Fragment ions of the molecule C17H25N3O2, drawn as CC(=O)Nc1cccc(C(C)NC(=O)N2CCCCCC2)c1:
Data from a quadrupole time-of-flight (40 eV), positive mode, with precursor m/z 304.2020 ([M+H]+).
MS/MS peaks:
(83.086,3.8) (98.097,3.1) (100.112,70.3) (103.055,3.5) (120.081,100.0)
(126.092,11.5) (143.119,10.7) (144.081,4.8) (162.092,33.0)
